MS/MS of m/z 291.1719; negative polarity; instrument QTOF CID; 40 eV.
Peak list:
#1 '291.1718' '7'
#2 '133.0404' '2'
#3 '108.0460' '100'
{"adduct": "[M-H]-", "neutral_mass": "292.1787", "precursor_ion": "C16H23N2O3-", "fragments": "108.0460 C6H6NO-", "formula": "C16H24N2O3", "rdbe": "6", "groups": "amide, pyridine", "smiles": "c1[nH]c(=O)cc(C)c1C(=O)NCC1CCOC1C(C)(C)C"}
